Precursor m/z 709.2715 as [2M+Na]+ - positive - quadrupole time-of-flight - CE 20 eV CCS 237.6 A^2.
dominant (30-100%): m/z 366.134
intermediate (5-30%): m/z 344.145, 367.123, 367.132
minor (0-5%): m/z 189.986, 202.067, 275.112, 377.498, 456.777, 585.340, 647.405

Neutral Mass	343.1420
Formula	C19H21NO5
Groups	ester; amide; methoxy; benzene ring; morpholine
Smiles	COC(=O)C1CN(C(=O)Cc2cccc3ccc(OC)cc23)CCO1
Name	methyl 4-[2-(7-methoxynaphthalen-1-yl)acetyl]morpholine-2-carboxylate
